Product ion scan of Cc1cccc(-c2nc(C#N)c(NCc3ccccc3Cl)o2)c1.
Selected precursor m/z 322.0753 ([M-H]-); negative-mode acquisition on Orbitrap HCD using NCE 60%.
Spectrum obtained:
strong (>30%): 106.0040 197.0585
medium (5-30%): 41.9980
weak (<5%): 170.0477
